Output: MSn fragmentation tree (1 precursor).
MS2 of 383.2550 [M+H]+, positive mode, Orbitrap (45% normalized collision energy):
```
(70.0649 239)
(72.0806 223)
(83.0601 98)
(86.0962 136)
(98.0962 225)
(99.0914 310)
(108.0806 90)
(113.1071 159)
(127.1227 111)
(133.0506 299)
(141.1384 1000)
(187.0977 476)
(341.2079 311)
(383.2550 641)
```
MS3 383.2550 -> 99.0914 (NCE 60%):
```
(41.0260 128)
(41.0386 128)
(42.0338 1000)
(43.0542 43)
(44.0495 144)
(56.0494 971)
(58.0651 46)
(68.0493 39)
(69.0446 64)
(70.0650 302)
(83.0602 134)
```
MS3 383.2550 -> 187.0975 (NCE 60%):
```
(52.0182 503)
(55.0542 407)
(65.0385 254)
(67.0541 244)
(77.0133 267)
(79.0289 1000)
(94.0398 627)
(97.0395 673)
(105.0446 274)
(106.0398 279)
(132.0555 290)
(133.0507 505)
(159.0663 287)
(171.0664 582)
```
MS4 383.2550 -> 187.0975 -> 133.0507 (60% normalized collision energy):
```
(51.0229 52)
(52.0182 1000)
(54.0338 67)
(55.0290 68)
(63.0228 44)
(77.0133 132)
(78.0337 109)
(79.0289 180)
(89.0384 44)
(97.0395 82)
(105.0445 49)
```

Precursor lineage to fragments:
C21H31N6O+ -(C16H20N4O)-> C5H11N2+
C21H31N6O+ -(C11H20N2O)-> C10H11N4+ -(C4H6)-> C6H5N4+
Formula	C21H30N6O
Smiles	CC(C)N1CCN(CC#CCOC2CCN(c3nccnc3C#N)CC2)CC1
